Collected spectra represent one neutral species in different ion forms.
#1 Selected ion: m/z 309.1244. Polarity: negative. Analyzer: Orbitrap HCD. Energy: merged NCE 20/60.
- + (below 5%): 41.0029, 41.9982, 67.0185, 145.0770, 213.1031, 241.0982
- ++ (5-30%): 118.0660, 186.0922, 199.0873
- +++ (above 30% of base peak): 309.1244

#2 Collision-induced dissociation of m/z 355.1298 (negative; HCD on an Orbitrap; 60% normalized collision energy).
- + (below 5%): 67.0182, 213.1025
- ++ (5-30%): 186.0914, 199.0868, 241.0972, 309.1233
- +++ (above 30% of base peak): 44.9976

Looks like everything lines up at 310.1317 from 309.1244 as [M-H]-, 310.1316 from 355.1298 as [M+HCOO]- neutral.
1. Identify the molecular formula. C18H18N2O3
2. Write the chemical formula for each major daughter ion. from the [M-H]- precursor, 213.1031 C13H13N2O-, 199.0873 C12H11N2O-, 186.0922 C12H12NO-, 118.0660 C8H8N-, 41.9982 CNO-
3. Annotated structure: c1cc(NC(=O)C2CC2)cc2c1CCN(C(=O)c1ccco1)C2
